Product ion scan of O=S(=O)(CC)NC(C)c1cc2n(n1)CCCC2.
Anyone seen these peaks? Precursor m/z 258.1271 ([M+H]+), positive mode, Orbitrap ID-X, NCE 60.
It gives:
s [above 30% of base peak]: 149.107 [C9H13N2+] / 107.060 [C6H7N2+] | m [5-30%]: 125.071 / 95.049 / 80.049 / 77.038 | w [below 5%]: 122.096 / 121.076 [C7H9N2+] / 105.044 [C6H5N2+] / 95.060 [C5H7N2+] / 79.054 / 55.054 [C4H7+]
